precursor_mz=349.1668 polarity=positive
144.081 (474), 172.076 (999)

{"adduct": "[M+H]+", "formula": "C20H20N4O2", "smiles": "CCc1nn(Cc2cc3ccccc3n(C)c2=O)c(=O)c(C#N)c1CC", "name": "5,6-diethyl-2-[(1-methyl-2-oxo-1,2-dihydroquinolin-3-yl)methyl]-3-oxo-2,3-dihydropyridazine-4-carbonitrile", "instrument": "Bruker timsTOF Pro 2", "collision_energy": "40 eV", "ccs": "185.5"}
